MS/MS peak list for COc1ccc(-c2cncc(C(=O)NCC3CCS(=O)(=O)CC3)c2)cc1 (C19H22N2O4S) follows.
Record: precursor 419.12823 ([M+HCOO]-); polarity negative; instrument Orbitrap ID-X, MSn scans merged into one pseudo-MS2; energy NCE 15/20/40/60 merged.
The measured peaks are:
# Abundant (above 30% of base peak)
63.96217 309.16074 373.12269
# Less abundant (5-30%)
44.99777 64.97002 154.06613 170.06080 184.07670
